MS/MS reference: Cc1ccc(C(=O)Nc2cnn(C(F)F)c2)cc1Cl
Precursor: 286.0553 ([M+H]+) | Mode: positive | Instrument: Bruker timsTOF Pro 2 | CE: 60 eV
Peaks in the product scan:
# big peaks (> 30 %)
89.0392 125.0157 [C7H6Cl+]
# mid-size peaks (5–30 %)
99.0001 153.0130
CCS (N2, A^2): 165.6
